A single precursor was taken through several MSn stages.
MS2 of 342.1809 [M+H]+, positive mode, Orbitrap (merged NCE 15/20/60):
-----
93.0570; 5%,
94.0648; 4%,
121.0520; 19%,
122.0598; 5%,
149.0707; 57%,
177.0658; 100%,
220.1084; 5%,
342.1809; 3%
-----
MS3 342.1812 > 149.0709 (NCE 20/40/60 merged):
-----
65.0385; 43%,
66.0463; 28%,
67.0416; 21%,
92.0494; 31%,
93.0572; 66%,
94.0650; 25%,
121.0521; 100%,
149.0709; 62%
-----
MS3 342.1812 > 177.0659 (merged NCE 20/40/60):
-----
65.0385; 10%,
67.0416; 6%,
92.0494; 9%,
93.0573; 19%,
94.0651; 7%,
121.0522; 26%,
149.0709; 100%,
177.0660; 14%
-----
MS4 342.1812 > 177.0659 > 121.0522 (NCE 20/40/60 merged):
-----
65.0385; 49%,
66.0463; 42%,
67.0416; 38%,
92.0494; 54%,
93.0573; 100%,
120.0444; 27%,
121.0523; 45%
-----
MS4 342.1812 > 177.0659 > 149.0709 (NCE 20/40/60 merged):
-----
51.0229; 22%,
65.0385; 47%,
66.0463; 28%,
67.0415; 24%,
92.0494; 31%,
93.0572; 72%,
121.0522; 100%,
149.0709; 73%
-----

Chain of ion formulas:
C19H24N3O3+ -(C11H15NO2)-> C8H9N2O+
C19H24N3O3+ -(C10H15NO)-> C9H9N2O2+ -(C2H2NO)-> C7H7NO+
C19H24N3O3+ -(C10H15NO)-> C9H9N2O2+ -(CO)-> C8H9N2O+
Chemical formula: C19H23N3O3
Identify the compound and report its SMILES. Cc1cc(C)cc(OCCNC(=O)Cn2nc(C3CC3)ccc2=O)c1
